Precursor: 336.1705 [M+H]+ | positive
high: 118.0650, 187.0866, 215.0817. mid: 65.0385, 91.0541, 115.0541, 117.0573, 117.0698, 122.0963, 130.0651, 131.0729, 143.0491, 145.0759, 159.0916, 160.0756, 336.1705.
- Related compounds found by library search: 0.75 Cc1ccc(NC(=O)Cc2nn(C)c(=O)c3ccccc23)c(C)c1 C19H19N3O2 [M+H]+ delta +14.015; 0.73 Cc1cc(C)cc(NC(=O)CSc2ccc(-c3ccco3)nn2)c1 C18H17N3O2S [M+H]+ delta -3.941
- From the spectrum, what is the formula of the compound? C20H21N3O2
- Precursor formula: C20H22N3O2+
- Index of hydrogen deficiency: 12
- Groups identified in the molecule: amide, benzene ring, pyrazole
- Compound: N-(3,4-DIMETHYLPHENYL)-2-[3-(4-METHYLPHENYL)-5-OXO-2,5-DIHYDRO-1H-PYRAZOL-1-YL]ACETAMIDE
- Inferred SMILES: Cc1ccc(-c2cc(=O)n(CC(=O)Nc3ccc(C)c(C)c3)[nH]2)cc1
- Instrument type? Orbitrap ID-X, MSn scans merged into one pseudo-MS2
- Energy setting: merged NCE 20/30/40/60
